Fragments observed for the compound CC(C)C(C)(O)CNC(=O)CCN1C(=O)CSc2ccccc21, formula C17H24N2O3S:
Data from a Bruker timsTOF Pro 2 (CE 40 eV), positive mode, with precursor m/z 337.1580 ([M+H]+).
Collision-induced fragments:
220.0438 (9) <C11H10NO2S+>
180.0286 (4)
178.0329 (44) <C9H8NOS+>
166.0332 (10) <C8H8NOS+>
154.1212 (2)
152.0334 (4) <C7H6NO3+>
150.0381 (100) <C8H8NS+>
117.0580 (8) <C8H7N+>
84.0450 (3) <C4H6NO+>
83.0855 (4) <C6H11+>
72.0449 (2) <C3H6NO+>
Ion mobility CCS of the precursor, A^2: 180.8
